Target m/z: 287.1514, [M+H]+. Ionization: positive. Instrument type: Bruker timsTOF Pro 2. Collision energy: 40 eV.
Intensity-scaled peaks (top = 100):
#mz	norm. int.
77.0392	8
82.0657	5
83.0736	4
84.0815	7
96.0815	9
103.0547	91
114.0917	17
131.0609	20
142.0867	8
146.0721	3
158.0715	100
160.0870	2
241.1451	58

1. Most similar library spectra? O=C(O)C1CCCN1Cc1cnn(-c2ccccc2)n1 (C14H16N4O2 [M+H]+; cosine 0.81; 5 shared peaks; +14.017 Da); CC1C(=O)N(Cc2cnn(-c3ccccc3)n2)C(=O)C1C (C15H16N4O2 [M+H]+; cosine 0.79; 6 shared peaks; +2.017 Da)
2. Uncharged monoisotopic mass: 286.1430
3. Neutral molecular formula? C15H18N4O2
4. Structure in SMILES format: CC1(C(=O)O)CCCN1Cc1ncn(-c2ccccc2)n1
